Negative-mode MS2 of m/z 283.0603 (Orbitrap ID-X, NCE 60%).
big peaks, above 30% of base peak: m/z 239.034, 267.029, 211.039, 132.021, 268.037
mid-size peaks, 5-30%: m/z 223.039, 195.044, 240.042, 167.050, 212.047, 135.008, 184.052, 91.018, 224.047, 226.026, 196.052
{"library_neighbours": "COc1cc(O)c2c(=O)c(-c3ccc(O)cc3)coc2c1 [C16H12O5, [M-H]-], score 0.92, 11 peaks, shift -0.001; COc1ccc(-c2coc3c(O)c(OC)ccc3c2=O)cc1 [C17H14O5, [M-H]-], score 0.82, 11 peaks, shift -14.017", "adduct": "[M-H]-", "formula": "C16H12O5", "fragments": "268.037 C15H8O5-; 267.029 C15H7O5-; 240.042 C14H8O4-; 239.034 C14H7O4-; 224.047 C14H8O3-; 223.039 C14H7O3-; 132.021 C8H4O2-; 91.018 C6H3O-", "class": "Phenylpropanoids and polyketides > Isoflavonoids > O-methylated isoflavonoids", "smiles": "COc1ccc(-c2coc3cc(O)cc(O)c3c2=O)cc1", "name": "biochanin A"}
